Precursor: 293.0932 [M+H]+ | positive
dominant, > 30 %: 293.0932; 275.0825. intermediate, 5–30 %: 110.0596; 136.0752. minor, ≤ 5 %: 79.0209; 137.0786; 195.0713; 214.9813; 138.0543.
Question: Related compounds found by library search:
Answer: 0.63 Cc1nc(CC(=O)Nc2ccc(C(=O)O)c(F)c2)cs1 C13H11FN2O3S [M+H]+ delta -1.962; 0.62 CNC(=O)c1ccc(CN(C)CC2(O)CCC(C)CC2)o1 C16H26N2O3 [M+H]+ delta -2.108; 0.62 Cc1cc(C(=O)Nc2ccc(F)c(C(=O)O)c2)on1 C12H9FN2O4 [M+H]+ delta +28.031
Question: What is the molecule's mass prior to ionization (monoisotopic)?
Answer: 292.0859
Question: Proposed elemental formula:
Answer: C14H13FN2O4
Question: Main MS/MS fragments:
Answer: 275.0825 C14H12FN2O3+, 136.0752 C8H10NO+, 110.0596 C6H8NO+
Question: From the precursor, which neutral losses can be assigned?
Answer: H2O (water) to 275.0825
Question: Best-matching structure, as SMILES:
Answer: Cc1noc(C)c1CC(=O)Nc1ccc(F)c(C(=O)O)c1
Question: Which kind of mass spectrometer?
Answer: Orbitrap ID-X
Question: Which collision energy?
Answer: NCE 20
